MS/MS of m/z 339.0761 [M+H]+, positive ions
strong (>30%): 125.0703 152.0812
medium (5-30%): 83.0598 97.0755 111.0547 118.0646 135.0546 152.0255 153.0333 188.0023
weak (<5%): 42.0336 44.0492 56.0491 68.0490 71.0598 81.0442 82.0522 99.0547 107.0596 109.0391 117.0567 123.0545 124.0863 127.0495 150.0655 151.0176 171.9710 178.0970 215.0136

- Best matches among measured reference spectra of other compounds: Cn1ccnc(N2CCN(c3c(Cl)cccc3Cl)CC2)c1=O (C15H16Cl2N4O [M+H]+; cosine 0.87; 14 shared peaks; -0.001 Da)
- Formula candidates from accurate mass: C12H20FN2O2PS2 (+0.1 ppm), C13H11F5N2O3 (-0.5 ppm), C12H22Cl2F2O2S (+0.8 ppm), C9H18F3N2O4PS (+3.3 ppm), C15H16Cl2N4O (-3.8 ppm); 60 CHNOPSFCl formulas within 5 ppm
- Molecular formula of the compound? C15H16Cl2N4O
- Fragment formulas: 188.0023 C8H8Cl2N+; 152.0812 C7H10N3O+; 152.0255 C8H7ClN+
- Note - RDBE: 9
- Report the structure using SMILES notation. Cn1ccnc(N2CCN(c3cccc(Cl)c3Cl)CC2)c1=O
- Which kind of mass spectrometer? Orbitrap ID-X
- CE: 60% (normalized)
